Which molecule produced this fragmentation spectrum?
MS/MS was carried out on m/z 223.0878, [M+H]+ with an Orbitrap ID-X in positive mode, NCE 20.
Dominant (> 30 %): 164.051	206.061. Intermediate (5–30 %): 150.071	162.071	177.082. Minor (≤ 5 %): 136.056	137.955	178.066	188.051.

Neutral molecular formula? C11H11FN2O2. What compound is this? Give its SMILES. NC(Cc1c[nH]c2cc(F)ccc12)C(=O)O. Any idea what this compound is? 6-Fluoro-DL-tryptophan.
